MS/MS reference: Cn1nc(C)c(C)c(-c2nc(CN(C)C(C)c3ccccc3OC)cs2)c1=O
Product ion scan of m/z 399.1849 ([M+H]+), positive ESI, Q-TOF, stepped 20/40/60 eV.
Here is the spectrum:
BEGIN PEAKS
m/z: 135.081 Int.: 100 C9H11O+
m/z: 265.112 Int.: 50 C12H17N4OS+
m/z: 234.070 Int.: 40 C11H12N3OS+
m/z: 105.070 Int.: 33 C8H9+
m/z: 164.083 Int.: 15
m/z: 79.054 Int.: 8 C6H7+
m/z: 103.055 Int.: 8 C8H7+
m/z: 399.185 Int.: 6 C21H27N4O2S+
m/z: 77.039 Int.: 6 C6H5+
m/z: 120.057 Int.: 4
m/z: 267.110 Int.: 3
m/z: 236.068 Int.: 3
m/z: 206.075 Int.: 2 C10H12N3S+
END PEAKS
